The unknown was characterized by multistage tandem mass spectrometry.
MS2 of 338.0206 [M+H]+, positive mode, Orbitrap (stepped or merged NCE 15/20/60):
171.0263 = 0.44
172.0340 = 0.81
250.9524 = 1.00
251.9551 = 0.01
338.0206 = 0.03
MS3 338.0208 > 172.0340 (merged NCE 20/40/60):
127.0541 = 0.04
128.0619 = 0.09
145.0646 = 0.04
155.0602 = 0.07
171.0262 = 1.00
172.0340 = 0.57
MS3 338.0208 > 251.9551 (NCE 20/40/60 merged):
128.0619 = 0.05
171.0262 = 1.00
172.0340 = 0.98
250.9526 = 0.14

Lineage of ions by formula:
C15H17BrNOS+ -(C4H9BrNO)-> C11H8S+
formula: C15H16BrNOS
smiles: c1ccccc1-c1cc(Br)sc1CN1CCOCC1
